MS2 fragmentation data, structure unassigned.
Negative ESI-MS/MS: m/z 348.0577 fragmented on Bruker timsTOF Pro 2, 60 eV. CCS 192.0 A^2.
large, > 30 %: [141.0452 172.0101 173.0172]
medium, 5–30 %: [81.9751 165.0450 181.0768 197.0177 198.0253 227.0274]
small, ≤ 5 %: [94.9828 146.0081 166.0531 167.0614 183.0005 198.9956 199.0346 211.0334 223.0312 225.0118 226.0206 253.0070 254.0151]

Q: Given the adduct [M-H]-, what is the neutral mass? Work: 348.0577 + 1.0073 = 349.0650 Da.
The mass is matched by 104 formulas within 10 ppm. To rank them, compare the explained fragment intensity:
C15H16N3O3PS -0.1 ppm, 100%
C16H16ClN3O2S -0.6 ppm, 100%
C13H19NO6S2 -1.2 ppm, 100%
C14H10ClF2N7 -1.3 ppm, 100%
C14H12FN5O3S +1.4 ppm, 100%
Coverage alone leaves C16H16ClN3O2S and C13H19NO6S2 tied. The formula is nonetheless C16H16ClN3O2S (-0.6 ppm, RDBE 10).
The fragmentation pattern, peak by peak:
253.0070 C13H5N2O2S-, loss of C3H10ClN
198.0253 C11H6N2S-, loss of C5H9ClNO2
197.0177 C11H5N2S-, loss of C5H10ClNO2
173.0172 C9H5N2S-, loss of C7H10ClNO2
172.0101 C9H4N2S-, loss of C7H11ClNO2
141.0452 C9H5N2-, loss of C7H10ClNO2S
Assign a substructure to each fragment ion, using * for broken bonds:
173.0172 *Nc1cccnc1-c1ccc(*)s1
172.0101 *Nc1cccnc1-c1ccc(*)s1
Conclusion: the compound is CCN1CC(C(=O)Nc2cccnc2-c2ccc(Cl)s2)CC1=O, formula C16H16ClN3O2S.
